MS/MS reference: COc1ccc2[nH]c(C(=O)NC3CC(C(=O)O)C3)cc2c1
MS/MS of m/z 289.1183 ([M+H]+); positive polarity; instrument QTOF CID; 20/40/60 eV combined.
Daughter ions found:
(174.056, 100) <C10H8NO2+>
(146.060, 32) <C9H8NO+>
(119.049, 23)
(98.059, 8) <C5H8NO+>
(271.108, 8) <C15H15N2O3+>
(149.080, 5)
(129.056, 4)
(133.052, 3)
CCS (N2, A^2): 169.9
